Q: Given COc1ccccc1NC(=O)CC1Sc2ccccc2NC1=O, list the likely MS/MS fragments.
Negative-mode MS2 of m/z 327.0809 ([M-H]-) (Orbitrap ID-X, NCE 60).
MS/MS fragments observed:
107.0369 <0.078> "C6H5NO-"
108.0448 <0.034> "C6H6NO-"
118.0291 <0.125> "C7H4NO-"
123.0141 <0.106> "C6H5NS-"
124.0219 <1.000> "C6H6NS-"
134.0062 <0.255> "C7H4NS-"
134.0242 <0.058> "C7H4NO2-"
150.0010 <0.110> "C7H4NOS-"
160.0216 <0.036> "C9H6NS-"
